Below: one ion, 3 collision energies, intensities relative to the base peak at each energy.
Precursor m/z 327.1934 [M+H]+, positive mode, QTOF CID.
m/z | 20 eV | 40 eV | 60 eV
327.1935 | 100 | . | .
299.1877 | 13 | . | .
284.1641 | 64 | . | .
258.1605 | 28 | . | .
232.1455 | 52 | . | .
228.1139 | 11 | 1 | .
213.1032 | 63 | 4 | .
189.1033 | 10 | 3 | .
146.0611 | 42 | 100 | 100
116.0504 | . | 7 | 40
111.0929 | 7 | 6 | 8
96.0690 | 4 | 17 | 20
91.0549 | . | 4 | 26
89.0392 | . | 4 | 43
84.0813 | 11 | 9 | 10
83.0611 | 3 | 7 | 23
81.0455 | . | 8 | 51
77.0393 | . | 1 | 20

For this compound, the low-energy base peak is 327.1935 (C17H23N6O+) and the high-energy base peak is 146.0611 (C9H8NO+).
{"fragments": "284.1641 C16H20N4O+; 258.1605 C15H20N3O+; 232.1455 C13H18N3O+; 228.1139 C13H14N3O+; 213.1032 C13H13N2O+; 189.1033 C11H13N2O+; 146.0611 C9H8NO+; 116.0504 C8H6N+", "formula": "C17H22N6O", "name": "4-{[(3R,4S)-3-(dimethylamino)-4-(1H-1,2,3-triazol-1-yl)pyrrolidin-1-yl]methyl}-2-methoxybenzonitrile", "smiles": "COc1cc(CN2CC(N(C)C)C(n3ccnn3)C2)ccc1C#N"}
